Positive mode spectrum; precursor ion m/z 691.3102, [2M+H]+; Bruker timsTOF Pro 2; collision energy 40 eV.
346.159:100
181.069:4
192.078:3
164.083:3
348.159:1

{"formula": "C18H23N3O2S", "fragments": "192.078 C9H10N3O2+, 181.069 C10H13OS+", "smiles": "CCCc1sc(C(=O)N2CCc3nn(C)c(=O)cc3C2)cc1CC"}
